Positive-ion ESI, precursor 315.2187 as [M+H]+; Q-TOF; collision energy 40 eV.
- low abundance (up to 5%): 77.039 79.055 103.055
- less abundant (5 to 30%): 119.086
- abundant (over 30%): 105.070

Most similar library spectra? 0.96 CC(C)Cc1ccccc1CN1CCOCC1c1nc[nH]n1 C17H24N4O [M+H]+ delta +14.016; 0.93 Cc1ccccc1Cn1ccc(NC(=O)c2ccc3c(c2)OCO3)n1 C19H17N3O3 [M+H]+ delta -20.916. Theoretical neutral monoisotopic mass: 314.2107. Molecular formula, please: C18H26N4O. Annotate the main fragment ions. 119.086 C9H11+; 105.070 C8H9+; 79.055 C6H7+. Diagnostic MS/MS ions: 77.039 = phenyl. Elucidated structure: CC(C)Cc1ccccc1CN1CCC(O)(Cn2ccnn2)C1.
